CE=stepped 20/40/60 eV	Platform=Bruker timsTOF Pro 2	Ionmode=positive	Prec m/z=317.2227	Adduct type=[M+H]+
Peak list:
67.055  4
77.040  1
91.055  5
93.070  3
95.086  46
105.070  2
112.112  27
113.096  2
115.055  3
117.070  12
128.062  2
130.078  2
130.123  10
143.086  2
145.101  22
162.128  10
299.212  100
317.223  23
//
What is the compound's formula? C19H28N2O2. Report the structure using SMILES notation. C1(CNC(=O)NCCC2Cc3ccccc3C2)CCCC(O)C1.
